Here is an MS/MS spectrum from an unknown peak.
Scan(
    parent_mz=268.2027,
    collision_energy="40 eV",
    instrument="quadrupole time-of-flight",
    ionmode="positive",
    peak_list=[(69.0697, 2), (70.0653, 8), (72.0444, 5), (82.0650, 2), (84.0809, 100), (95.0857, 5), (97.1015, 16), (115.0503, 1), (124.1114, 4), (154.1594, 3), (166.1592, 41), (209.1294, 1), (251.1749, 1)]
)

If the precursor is [M+H]+, then M = 268.2027 - 1.0073 = 267.1954 Da.
Formula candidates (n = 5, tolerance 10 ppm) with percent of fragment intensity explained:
C7H25N9S +0.2 ppm, 70%
C14H25N3O2 +2.8 ppm, 100%
C7H22FN9O +8.6 ppm, 70%
Flag: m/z 166.1592 has no C7H25N9S-derived formula; C14H25N3O2 gives C11H20N+.
Most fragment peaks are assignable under C14H25N3O2, so it is kept (+2.8 ppm, RDBE 4).
What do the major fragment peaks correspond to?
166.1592 C11H20N+, loss of C3H6N2O2
124.1114 C8H14N+, loss of C6H12N2O2
97.1015 C7H13+, loss of C7H13N3O2
95.0857 C7H11+, loss of C7H15N3O2
84.0809 C5H10N+, loss of C9H16N2O2
72.0444 C3H6NO+, loss of C11H20N2O
70.0653 C4H8N+, loss of C10H18N2O2
For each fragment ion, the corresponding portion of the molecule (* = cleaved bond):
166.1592 *CN(CC=C)CC1CCCCC1
97.1015 *CC1CCCCC1
95.0857 *CC1CCCCC1
72.0444 *CCC(=O)N*
Compound: C(N)(=O)NC(=O)CCN(CC=C)CC1CCCCC1; Formula: C14H25N3O2
